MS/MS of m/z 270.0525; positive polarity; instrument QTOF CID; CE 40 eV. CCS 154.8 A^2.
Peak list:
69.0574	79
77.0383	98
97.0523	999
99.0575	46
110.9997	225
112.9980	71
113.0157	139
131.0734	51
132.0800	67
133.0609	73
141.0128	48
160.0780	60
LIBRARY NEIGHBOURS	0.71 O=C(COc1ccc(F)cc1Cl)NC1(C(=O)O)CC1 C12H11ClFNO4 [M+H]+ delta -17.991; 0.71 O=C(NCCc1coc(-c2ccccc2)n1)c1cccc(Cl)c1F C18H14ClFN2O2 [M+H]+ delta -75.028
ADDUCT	[M+H]+
FORMULA	C12H12ClNO4
FRAGMENTS	113.0157 C6H6Cl+; 110.9997 C6H4Cl+; 97.0523 C5H7NO+; 77.0383 C6H5+; 69.0574 C4H7N+
SMILES	c1ccc(OCC(=O)NC2(C(=O)O)CC2)c(Cl)c1
NAME	1-[2-(2-chlorophenoxy)acetamido]cyclopropane-1-carboxylic acid
